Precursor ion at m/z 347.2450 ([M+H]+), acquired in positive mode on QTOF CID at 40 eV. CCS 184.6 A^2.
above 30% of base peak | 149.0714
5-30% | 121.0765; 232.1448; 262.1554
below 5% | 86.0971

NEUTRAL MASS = 346.2369
FRAGMENTS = 262.1554 C14H20N3O2+; 232.1448 C13H18N3O+; 149.0714 C8H9N2O+; 121.0765 C7H9N2+; 86.0971 C5H12N+
FORMULA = C19H30N4O2
RDBE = 7
SMILES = CN(C)c1ccncc1C(=O)NCC1(N2CCCCC2)CCOCC1
